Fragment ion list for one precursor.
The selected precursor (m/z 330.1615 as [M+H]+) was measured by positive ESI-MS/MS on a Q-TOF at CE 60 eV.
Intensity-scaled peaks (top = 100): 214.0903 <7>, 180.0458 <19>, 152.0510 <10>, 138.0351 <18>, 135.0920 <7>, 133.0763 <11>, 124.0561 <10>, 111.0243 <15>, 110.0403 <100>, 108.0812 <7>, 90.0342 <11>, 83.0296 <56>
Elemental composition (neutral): C18H20FN3O2. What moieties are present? amide; aniline nitrogen; benzene ring; aryl fluoride. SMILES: CCNc1cc(C)ccc1NC(=O)c1cc(NC(C)=O)ccc1F. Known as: 5-acetamido-N-[2-(ethylamino)-4-methylphenyl]-2-fluorobenzamide.
